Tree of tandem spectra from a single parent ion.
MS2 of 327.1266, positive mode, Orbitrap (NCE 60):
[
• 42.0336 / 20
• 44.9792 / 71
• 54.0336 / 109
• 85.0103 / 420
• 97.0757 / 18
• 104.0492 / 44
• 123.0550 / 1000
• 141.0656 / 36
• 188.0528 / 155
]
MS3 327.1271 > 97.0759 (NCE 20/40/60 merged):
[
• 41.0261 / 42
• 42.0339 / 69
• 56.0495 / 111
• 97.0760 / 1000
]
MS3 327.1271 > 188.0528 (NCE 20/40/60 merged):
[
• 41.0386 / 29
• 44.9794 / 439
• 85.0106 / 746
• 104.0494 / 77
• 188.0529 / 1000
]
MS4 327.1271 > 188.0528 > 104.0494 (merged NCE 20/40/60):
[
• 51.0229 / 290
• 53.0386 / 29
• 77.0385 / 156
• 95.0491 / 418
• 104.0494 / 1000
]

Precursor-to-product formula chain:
C17H19N4OS+ -(C12H10N2OS)-> C5H9N2+
C17H19N4OS+ -(C6H9N3O)-> C11H10NS+
1. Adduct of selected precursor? [M+H]+
2. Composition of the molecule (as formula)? C17H18N4OS
3. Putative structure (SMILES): c1cccc(-c2nc(CCNC(=O)c3cc(C)nn3C)cs2)c1
